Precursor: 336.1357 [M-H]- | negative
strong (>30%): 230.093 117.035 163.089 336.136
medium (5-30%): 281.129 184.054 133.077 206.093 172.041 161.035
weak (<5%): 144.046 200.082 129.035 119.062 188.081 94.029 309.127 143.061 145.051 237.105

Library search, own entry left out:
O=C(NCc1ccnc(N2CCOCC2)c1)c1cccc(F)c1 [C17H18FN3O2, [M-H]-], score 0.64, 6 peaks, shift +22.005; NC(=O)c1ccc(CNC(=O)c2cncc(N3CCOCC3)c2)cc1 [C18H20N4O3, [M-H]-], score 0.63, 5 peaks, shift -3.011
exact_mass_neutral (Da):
337.1426
Which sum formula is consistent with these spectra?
C19H19N3O3
Which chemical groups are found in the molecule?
amide; benzene ring; pyridine; morpholine; furan
Write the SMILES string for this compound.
O=C(NCc1cc2ccccc2o1)c1ccc(N2CCOCC2)nc1
MS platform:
Bruker timsTOF Pro 2
Energy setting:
40 eV
CCS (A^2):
193.1
